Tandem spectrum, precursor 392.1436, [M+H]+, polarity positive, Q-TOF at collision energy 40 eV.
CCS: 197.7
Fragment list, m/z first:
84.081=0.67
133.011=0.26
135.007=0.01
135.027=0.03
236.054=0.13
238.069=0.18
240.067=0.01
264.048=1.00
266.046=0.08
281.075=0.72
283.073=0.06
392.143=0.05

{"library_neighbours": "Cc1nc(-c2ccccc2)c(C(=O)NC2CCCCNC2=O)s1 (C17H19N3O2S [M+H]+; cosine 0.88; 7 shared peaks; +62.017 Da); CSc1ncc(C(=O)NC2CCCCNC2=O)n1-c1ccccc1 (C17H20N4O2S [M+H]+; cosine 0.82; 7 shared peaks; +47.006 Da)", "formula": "C22H21N3O2S", "fragments": "281.075 C16H13N2OS+, 264.048 C16H10NOS+, 238.069 C15H12NS+, 236.054 C15H10NS+, 84.081 C5H10N+", "groups": "amide; lactam; benzene ring; thiazole", "smiles": "O=C(NC1CCCCNC1=O)c1sc(-c2ccccc2)nc1-c1ccccc1"}
